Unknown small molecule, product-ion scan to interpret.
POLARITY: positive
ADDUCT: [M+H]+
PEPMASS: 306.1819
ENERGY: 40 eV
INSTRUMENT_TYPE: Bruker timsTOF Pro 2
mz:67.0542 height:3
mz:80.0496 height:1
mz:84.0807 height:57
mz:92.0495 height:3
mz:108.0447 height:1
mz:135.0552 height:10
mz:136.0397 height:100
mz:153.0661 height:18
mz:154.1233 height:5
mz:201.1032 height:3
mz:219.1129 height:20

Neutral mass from [M+H]+: 306.1819 - 1.0073 = 305.1746 Da.
My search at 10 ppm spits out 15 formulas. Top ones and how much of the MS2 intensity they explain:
C9H23N9OS 0.0 ppm, 94%
C16H23N3O3 +2.2 ppm, 100%
C11H24ClN7O +5.0 ppm, 94%
Fragment-based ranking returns C16H23N3O3; error = +2.2 ppm, RDBE = 7.
Observed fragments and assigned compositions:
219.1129 C12H15N2O2+, loss of C4H9NO
154.1233 C9H16NO+, loss of C7H8N2O2
153.0661 C7H9N2O2+, loss of C9H15NO
136.0397 C7H6NO2+, loss of C9H18N2O
135.0552 C7H7N2O+, loss of C9H17NO2
84.0807 C5H10N+, loss of C11H14N2O3
67.0542 C5H7+, loss of C11H17N3O3
Fragment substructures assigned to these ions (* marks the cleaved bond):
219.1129 *C1CCCC1NC(=O)c1c[nH]c(C)cc1=O
154.1233 *C1CCCC1N1CCC(O)C1
153.0661 *NC(=O)c1c[nH]c(C)cc1=O
136.0397 *C(=O)c1c[nH]c(C)cc1=O
Result: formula C16H23N3O3, SMILES Cc1cc(=O)c(C(=O)NC2CCCC2N2CCC(O)C2)c[nH]1
